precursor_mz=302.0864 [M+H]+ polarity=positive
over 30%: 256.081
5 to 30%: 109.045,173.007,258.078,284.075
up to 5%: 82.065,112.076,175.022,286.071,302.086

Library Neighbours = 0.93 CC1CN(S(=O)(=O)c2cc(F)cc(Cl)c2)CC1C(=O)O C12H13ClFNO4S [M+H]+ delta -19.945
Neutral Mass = 301.0784
Candidate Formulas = C13H16FNO4S (+2.4 ppm), C8H12ClN9O2 (-3.7 ppm), C11H13F2N5OS (-5.9 ppm), C16H15NO3S (+6.2 ppm), C13H13F2NO5 (+9.8 ppm); 43 CHNOPSFCl formulas within 10 ppm
Formula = C13H16FNO4S
Diagnostic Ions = 109.045 = fluorobenzyl
Smiles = Cc1cc(F)cc(S(=O)(=O)N2CC(C)C(C(=O)O)C2)c1
Instrument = Bruker timsTOF Pro 2
Collision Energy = 20 eV
Ccs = 162.2
